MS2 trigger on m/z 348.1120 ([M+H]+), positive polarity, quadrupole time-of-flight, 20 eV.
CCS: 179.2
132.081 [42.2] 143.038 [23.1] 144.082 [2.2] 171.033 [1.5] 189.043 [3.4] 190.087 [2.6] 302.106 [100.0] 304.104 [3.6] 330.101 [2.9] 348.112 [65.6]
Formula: C17H18ClN3O3
Fragments: 302.106 C16H17ClN3O+; 143.038 C6H8ClN2+; 132.081 C9H10N+
Neutral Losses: CH2O2 (formic acid (or H2O + CO)) to 302.106
Rdbe: 10
Smiles: Cc1nn(CC(=O)N2Cc3ccccc3CC2C(=O)O)c(C)c1Cl
Name: 2-[2-(4-chloro-3,5-dimethyl-1H-pyrazol-1-yl)acetyl]-1,2,3,4-tetrahydroisoquinoline-3-carboxylic acid
